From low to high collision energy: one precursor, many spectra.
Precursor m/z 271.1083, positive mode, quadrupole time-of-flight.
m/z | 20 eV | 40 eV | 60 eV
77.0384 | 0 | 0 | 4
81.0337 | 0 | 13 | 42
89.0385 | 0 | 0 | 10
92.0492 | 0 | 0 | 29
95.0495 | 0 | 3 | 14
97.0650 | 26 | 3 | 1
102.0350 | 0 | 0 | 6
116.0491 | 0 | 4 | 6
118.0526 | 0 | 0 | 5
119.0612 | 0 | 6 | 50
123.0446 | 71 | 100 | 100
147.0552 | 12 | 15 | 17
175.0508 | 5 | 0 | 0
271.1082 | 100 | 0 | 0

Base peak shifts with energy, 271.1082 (C15H15N2O3+) first, then 123.0446 (C7H7O2+) at the top of the ramp.
How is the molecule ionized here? [M+H]+
Annotate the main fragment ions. 147.0552 C8H7N2O+; 123.0446 C7H7O2+; 119.0612 C7H7N2+; 97.0650 C6H9O+; 95.0495 C6H7O+; 92.0492 C6H6N+; 81.0337 C5H5O+
What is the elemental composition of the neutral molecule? C15H14N2O3
Top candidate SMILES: Cc1cc(C(=O)Nc2ccc3c(c2)CC(=O)N3)c(C)o1
